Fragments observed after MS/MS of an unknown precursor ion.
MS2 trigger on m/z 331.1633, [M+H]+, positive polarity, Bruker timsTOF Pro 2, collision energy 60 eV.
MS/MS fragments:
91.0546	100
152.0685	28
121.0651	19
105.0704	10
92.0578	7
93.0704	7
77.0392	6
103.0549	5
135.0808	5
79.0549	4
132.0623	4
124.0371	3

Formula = C16H21F3N2O2
Smiles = C1CC(N)CN(C(=O)CCc2ccccc2OC)C1C(F)(F)F
